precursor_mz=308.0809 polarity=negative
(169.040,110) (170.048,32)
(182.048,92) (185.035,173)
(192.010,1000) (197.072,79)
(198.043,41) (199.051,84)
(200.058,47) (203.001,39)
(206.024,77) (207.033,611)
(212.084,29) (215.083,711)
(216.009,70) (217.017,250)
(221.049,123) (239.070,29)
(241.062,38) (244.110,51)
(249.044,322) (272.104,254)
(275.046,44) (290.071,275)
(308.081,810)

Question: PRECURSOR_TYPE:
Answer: [M-H]-
Question: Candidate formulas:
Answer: C14H16ClN3O3 (+0.5 ppm), C11H15F3N3O2P (+9.0 ppm), C10H20N3O4PS (-9.8 ppm); 49 CHNOPSFCl formulas within 10 ppm
Question: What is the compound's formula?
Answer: C14H16ClN3O3
Question: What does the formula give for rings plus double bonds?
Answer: 8
Question: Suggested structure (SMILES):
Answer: CNC(=O)C(O)CNc1c(Cl)cnc2ccc(OC)cc12
Question: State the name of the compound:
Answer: 3-[(3-chloro-6-methoxyquinolin-4-yl)amino]-2-hydroxy-N-methylpropanamide
Question: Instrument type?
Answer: Bruker timsTOF Pro 2
Question: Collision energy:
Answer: stepped 20/40/60 eV
Question: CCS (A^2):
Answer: 166.3
